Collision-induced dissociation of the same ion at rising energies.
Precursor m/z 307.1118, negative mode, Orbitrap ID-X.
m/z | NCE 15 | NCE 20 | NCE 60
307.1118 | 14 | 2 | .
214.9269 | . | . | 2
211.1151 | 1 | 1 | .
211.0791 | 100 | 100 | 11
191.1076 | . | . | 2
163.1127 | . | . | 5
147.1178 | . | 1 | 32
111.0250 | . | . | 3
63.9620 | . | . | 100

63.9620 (O2S-) becomes the base peak at high energy, while 211.0791 (C11H15O2S-) holds that role at low energy.
Adduct: [M-H]-
Fragments: 211.0791 C11H15O2S-, 147.1178 C11H15-, 63.9620 O2S-
Formula: C15H20N2O3S
Smiles: Cc1ccc(C(C)(C)C)cc1S(=O)(=O)Nc1cnoc1C
